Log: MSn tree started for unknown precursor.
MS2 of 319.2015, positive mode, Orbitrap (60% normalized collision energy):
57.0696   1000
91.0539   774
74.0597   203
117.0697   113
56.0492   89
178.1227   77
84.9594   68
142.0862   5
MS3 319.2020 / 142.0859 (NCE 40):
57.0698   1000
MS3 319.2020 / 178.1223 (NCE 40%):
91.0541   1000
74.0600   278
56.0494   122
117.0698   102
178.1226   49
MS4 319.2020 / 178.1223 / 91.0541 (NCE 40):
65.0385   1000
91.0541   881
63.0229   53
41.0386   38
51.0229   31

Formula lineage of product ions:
C18H27N2O3+, minus C11H15NO gives C7H12NO2+
C18H27N2O3+, minus C7H11NO2 gives C11H16NO+, minus C4H9NO gives C7H7+
ADDUCT	[M+H]+
FORMULA	C18H26N2O3
SMILES	CC(C)(C)C(=O)NCC(=O)N1CCOC(Cc2ccccc2)C1
